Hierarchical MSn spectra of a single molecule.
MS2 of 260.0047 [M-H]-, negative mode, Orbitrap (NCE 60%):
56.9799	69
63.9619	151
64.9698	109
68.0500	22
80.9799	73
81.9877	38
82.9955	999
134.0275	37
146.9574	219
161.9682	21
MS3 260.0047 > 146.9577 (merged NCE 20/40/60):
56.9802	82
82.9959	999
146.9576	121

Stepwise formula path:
C9H10NO4S2- -(C5H7NO2)-> C4H3O2S2-
Question: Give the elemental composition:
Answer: C9H11NO4S2
Question: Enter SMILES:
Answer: C1CCN(S(=O)(=O)c2csc(C(=O)O)c2)C1
